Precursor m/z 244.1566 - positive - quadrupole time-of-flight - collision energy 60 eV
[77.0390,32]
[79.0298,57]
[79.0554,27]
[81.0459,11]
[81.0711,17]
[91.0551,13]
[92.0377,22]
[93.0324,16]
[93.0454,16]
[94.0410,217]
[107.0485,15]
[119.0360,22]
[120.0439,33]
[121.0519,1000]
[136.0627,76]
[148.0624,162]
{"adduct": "[M+H]+", "neutral_mass": "243.1484", "formula": "C13H17N5", "precursor_ion": "C13H18N5+", "fragments": "148.0624 C6H6N5+; 136.0627 C5H6N5+; 121.0519 C5H5N4+; 120.0439 C5H4N4+; 77.0390 C6H5+", "smiles": "C1=C(CCNc2ccc3nncn3n2)CCCC1"}
